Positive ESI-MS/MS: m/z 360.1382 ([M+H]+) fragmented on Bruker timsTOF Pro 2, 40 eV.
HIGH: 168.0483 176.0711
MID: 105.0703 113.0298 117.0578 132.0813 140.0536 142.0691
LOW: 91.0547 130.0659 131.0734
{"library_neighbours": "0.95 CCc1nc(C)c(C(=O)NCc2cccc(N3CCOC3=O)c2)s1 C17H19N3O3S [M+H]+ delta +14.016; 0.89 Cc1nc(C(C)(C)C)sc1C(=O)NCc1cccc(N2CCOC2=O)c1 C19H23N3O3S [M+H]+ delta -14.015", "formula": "C18H21N3O3S", "fragments": "176.0711 C10H10NO2+, 168.0483 C8H10NOS+, 142.0691 C7H12NS+", "smiles": "CCCc1nc(C)c(C(=O)NCc2cccc(N3CCOC3=O)c2)s1"}
